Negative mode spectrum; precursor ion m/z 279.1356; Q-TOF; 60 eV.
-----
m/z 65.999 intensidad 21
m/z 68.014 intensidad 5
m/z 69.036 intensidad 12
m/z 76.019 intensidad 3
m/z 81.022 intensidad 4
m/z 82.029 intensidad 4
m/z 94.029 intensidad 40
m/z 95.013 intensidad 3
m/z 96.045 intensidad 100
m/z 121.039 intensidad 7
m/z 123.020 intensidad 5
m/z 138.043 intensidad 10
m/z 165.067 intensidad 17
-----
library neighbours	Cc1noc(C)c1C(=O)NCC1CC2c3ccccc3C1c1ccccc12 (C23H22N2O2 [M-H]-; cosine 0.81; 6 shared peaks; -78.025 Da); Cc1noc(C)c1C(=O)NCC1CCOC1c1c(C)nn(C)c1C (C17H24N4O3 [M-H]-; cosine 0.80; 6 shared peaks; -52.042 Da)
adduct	[M-H]-
neutral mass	280.1423
formula	C14H20N2O4
precursor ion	C14H19N2O4-
fragments	165.067 C8H9N2O2-, 96.045 C5H6NO-, 94.029 C5H4NO-
groups	carboxylic acid; amide; piperidine
smiles	Cc1noc(C)c1C(=O)N1C(C)CCC(C(=O)O)C1C
name	rac-(2R,3R,6S)-1-(3,5-dimethyl-1,2-oxazole-4-carbonyl)-2,6-dimethylpiperidine-3-carboxylic acid
